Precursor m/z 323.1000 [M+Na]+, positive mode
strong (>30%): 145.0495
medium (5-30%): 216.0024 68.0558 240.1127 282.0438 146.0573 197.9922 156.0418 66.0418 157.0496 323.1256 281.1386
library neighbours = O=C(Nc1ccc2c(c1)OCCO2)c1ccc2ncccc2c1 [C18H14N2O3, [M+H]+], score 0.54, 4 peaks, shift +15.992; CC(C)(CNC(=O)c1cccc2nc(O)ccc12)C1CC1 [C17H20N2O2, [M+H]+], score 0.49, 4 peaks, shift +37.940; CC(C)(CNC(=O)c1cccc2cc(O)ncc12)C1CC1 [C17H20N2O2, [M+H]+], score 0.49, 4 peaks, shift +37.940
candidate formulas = C16H16N2O4 (-0.8 ppm), C8H20N4O6S (+1.4 ppm), C11H17ClN6O2 (+2.1 ppm), C11H25ClN2OS2 (+3.7 ppm); 20 CHNOPSFCl formulas within 5 ppm
formula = C16H16N2O4
smiles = COc1ccc(C=NOC(=O)Nc2ccccc2OC)cc1
instrument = Orbitrap ID-X
collision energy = NCE 15/20/60 merged
